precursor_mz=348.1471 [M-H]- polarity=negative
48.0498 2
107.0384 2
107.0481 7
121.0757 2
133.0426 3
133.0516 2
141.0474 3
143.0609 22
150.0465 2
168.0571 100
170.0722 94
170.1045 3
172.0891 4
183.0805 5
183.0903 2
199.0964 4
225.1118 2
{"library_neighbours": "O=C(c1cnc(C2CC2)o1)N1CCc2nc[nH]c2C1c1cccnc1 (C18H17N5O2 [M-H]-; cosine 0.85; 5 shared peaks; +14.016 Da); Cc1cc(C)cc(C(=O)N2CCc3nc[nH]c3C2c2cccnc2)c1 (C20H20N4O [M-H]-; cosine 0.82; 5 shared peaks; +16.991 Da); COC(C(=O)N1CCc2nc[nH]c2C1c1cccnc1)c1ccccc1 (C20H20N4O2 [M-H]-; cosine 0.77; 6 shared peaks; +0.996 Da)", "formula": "C19H19N5O2", "fragments": "172.0891 C10H10N3-, 168.0571 C10H6N3-", "smiles": "COc1cccnc1CC(=O)N1CCc2nc[nH]c2C1c1cccnc1", "instrument": "Bruker timsTOF Pro 2", "collision_energy": "40 eV", "ccs": "187.4"}
